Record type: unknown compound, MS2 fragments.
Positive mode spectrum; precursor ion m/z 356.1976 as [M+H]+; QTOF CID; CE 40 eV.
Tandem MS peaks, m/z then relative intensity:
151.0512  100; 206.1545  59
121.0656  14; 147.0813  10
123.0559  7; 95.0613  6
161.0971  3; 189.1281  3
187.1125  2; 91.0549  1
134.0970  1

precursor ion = C20H26N3O3+
formula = C20H25N3O3
rdbe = 10
groups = methoxy; urea; benzene ring; pyridine; piperidine
smiles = COc1cccc(CC2CCN(C(=O)Nc3cccn(C)c3=O)CC2)c1
name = 4-[(3-methoxyphenyl)methyl]-N-(1-methyl-2-oxo-1,2-dihydropyridin-3-yl)piperidine-1-carboxamide
